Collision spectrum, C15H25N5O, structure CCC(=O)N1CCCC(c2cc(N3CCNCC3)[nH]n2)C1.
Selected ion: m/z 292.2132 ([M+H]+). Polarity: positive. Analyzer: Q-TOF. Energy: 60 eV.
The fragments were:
++ 5-30% at m/z 77.0398 94.0659 110.0722 119.0614 121.0770 133.0770 136.0884 138.1032 148.0887 160.0876 165.1176 167.1300 207.1614.
+++ above 30% of base peak at m/z 122.0728 124.0877 150.1030 162.1034 164.1189 176.1190 205.1458.
CCS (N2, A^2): 173.0
